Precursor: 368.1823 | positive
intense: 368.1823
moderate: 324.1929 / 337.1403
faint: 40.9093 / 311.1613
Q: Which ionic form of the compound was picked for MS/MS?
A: [M+H]+
Q: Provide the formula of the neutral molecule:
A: C18H21N7O2
Q: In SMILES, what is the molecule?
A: Cc1cc2c(N3CC4CN(c5cc(=O)n(C)c(=O)[nH]5)CC4C3)nccn2n1
Q: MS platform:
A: Orbitrap ID-X
Q: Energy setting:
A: NCE 20
